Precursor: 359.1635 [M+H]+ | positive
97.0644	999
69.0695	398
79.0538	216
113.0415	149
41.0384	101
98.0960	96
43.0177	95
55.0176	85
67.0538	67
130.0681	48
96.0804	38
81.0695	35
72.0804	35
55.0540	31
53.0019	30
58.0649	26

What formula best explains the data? C16H26N2O5S. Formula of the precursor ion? C16H27N2O5S+. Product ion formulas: 113.0415 C6H9S+, 97.0644 C6H9O+, 79.0538 C6H7+, 69.0695 C5H9+, 41.0384 C3H5+. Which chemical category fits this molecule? Carboxylic acids and derivatives / Amino acids, peptides, and analogues. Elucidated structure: CC1(C)CC1C(=O)NC(=CCCCCSCC(N)C(=O)O)C(=O)O. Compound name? Cilastatin. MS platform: Orbitrap ID-X. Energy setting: NCE 60.
